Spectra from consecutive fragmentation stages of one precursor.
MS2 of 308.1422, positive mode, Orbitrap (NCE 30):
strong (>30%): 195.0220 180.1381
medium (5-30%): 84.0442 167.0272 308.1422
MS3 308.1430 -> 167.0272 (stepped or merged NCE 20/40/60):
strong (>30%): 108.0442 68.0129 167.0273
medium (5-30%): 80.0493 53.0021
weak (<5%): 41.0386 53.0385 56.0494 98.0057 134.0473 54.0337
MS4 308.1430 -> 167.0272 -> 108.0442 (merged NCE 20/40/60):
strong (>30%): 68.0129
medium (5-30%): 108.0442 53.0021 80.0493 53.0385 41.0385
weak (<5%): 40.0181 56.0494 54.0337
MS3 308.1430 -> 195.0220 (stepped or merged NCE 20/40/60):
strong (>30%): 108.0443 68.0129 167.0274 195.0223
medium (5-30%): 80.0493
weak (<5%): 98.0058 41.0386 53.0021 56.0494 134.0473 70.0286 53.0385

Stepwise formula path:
C15H22N3O2S+ -(C8H15NO)-> C7H7N2OS+ -(CHNS)-> C6H6NO+
C15H22N3O2S+ -(C7H15N)-> C8H7N2O2S+
{"adduct": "[M+H]+", "formula": "C15H21N3O2S", "smiles": "O=C(CC1CSc2nccc(=O)n21)NC1CCCCCC1"}
